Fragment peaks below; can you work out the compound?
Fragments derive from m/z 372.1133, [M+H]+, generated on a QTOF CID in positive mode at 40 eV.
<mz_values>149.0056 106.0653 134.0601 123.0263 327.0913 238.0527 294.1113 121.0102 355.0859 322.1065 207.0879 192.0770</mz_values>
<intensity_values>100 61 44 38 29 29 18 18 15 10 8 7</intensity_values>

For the [M+H]+ case the neutral comes to 372.1133 - 1.0073 = 371.1060 Da.
Got 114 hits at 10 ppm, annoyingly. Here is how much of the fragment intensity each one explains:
C17H17N5O3S +2.2 ppm, 100%
C16H22ClN3O3S -2.7 ppm, 100%
C16H19ClFN3O4 +3.3 ppm, 100%
Coverage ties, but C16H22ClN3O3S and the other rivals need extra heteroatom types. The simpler C17H17N5O3S is right (+2.2 ppm; RDBE 12).
Observed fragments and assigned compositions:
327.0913 C16H15N4O2S+, loss of formamide (or NH3 + CO) (CH3NO)
149.0056 C8H5OS+, loss of C9H13N5O2
134.0601 C8H8NO+, loss of C9H10N4O2S
123.0263 C7H7S+, loss of C10H11N5O3
106.0653 C7H8N+, loss of C10H10N4O3S
This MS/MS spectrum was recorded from Cc1nc2nc(SCc3ccc(C(N)=O)cc3)nn2c(C)c1CC(=O)O, which has the formula C17H17N5O3S.
